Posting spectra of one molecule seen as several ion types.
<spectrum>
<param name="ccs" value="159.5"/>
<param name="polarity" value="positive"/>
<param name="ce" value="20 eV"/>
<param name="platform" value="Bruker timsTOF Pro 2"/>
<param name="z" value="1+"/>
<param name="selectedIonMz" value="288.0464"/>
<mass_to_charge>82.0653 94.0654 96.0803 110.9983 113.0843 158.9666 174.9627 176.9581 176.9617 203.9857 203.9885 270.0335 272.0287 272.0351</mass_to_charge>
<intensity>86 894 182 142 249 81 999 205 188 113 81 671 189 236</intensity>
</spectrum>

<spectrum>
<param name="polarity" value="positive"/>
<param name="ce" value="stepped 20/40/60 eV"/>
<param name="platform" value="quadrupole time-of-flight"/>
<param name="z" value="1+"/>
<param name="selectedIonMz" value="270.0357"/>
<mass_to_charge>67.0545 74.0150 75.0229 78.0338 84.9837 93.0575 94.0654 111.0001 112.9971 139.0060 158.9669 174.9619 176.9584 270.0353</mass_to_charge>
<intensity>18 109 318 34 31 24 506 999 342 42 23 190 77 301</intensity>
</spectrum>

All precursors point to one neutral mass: 287.0391 from 288.0464 as [M+H]+, 287.0390 from 270.0357 as [M+H-H2O]+.
Assigned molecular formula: C12H14ClNO3S. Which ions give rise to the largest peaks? from the [M+H]+ precursor, 270.0335 C12H13ClNO2S+; 174.9627 C6H4ClO2S+; 113.0843 C6H11NO+; 96.0803 C6H10N+; 94.0654 C6H8N+. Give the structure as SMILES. O=S(=O)(c1cccc(Cl)c1)N1CC(O)C2(CC2)C1. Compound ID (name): 5-(3-chlorobenzenesulfonyl)-5-azaspiro[2.4]heptan-7-ol.
